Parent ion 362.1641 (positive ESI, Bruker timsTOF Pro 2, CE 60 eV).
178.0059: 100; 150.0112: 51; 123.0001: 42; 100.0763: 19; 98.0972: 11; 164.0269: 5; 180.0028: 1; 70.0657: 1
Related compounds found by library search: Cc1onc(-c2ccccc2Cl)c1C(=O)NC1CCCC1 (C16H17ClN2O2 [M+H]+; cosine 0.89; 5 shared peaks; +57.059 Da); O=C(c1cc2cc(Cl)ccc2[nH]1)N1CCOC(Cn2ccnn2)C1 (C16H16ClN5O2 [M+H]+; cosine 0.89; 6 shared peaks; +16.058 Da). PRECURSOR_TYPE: [M+H]+. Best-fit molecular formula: C19H24ClN3O2. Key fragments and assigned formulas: 178.0059 C9H5ClNO+, 150.0112 C8H5ClN+, 100.0763 C5H10NO+, 98.0972 C6H12N+. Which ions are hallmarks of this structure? 100.0763 = methylene-morpholinium. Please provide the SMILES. O=C(c1cc2ccc(Cl)cc2[nH]1)N1CCCC(CN2CCOCC2)C1.
